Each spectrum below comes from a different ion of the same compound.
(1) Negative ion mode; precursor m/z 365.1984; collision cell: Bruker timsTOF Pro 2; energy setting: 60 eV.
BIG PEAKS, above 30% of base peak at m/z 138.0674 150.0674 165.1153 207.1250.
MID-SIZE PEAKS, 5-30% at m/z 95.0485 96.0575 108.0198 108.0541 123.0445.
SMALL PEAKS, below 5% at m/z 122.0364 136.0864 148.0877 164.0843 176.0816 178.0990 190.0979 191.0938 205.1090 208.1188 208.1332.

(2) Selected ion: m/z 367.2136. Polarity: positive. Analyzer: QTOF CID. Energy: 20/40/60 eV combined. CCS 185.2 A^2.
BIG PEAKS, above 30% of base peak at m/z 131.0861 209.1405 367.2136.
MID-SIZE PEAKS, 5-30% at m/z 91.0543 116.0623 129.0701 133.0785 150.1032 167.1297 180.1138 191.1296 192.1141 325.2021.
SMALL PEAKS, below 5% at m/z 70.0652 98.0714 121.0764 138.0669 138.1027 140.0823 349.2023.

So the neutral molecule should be 366.2057 from 365.1984 as [M-H]-, 366.2063 from 367.2136 as [M+H]+.
Empirical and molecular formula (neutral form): C21H26N4O2. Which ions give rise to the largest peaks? from the [M-H]- precursor, 207.1250 C10H15N4O-; 165.1153 C8H13N4-; 150.0674 C7H8N3O-; 138.0674 C6H8N3O-; 96.0575 C4H6N3-. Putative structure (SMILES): CC(=O)Nc1cn[nH]c1C1CCCN(C(=O)C2CCCc3ccccc32)C1. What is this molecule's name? N-{3-[1-(1,2,3,4-tetrahydronaphthalene-1-carbonyl)piperidin-3-yl]-1H-pyrazol-4-yl}acetamide.
